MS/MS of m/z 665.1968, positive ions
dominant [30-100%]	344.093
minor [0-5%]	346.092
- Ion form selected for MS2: [2M+Na]+
- Calc. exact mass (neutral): 321.1035
- Empirical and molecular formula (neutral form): C16H19NO4S
- Top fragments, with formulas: 344.093 C16H19NNaO4S+
- Which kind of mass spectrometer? Bruker timsTOF Pro 2
- Energy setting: 20 eV
- CCS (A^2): 258.3
